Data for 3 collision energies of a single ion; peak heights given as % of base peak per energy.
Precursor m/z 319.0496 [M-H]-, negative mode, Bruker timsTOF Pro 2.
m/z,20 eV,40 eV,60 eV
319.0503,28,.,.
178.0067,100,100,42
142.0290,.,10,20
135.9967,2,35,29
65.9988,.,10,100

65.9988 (C3NO-) becomes the base peak at high energy, while 178.0067 (C9H5ClNO-) holds that role at low energy.
Q: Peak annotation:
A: 178.0067 C9H5ClNO-; 142.0290 C9H4NO-; 65.9988 C3NO-
Q: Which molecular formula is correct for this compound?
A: C15H13ClN2O4
Q: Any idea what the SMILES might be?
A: O=C(O)C1CCN(C(=O)c2cc(-c3cccc(Cl)c3)on2)C1
